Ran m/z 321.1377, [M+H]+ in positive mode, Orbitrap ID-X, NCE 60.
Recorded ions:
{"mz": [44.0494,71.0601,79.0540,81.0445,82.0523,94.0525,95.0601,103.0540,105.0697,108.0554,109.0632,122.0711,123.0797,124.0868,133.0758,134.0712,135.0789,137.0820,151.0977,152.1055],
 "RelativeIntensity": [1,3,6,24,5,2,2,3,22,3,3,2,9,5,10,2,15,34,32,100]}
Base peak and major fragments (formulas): 152.1055 C7H12N4+, 151.0977 C7H11N4+, 137.0820 C6H9N4+, 105.0697 C8H9+, 81.0445 C4H5N2+. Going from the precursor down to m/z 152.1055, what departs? C8H9O2S. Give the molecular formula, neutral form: C15H20N4O2S. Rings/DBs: 8. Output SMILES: Cc1ccc(S(=O)(=O)NCc2ccnc(N(C)C)n2)cc1C.
